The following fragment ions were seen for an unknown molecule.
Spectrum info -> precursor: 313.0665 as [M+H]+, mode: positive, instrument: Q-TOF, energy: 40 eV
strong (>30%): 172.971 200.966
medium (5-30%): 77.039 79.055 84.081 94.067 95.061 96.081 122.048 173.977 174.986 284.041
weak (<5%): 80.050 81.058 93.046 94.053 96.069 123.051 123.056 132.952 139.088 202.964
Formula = C12H17BrN4O
Groups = amide, primary amine, pyrazole, aryl bromide
Smiles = Cn1ncc(Br)c1CC(=O)NC1CC2(C1)CC2N
